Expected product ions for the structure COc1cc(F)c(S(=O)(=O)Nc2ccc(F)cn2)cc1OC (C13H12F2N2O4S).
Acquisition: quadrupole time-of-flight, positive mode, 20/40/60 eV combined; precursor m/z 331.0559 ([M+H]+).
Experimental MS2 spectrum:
m/z (Th)	INTENSITY [%]	Ion
85.033	17
95.030	20
112.032	10	C6H5FO+
112.043	17
113.004	10
113.041	21
141.035	43	C7H6FO2+
143.051	16	C7H8FO2+
155.051	33	C8H8FO2+
156.059	100	C8H9FO2+
171.046	24
219.012	15	C8H8FO4S+
219.037	12
234.061	13
265.079	8
331.056	80	C13H13F2N2O4S+
CCS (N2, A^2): 170.2
